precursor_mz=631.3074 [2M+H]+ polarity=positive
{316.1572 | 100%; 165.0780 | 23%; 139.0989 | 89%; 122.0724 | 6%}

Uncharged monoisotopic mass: 315.1495
Molecular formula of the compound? C16H18FN5O
Product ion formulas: 316.1572 C16H19FN5O+
Structure, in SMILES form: O=C(NCc1nnc2n1CCC2)NC1(c2ccccc2F)CC1
Instrument: Bruker timsTOF Pro 2
CE: 40 eV
CCS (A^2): 238.8
